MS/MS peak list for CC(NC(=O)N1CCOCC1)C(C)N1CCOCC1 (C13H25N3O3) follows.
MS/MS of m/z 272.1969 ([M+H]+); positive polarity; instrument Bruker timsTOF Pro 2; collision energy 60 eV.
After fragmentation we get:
strong (>30%): 70.0290 88.0760 114.0551
medium (5-30%): 70.0655
weak (<5%): 98.0963 112.0757 142.1237
CCS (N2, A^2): 163.7
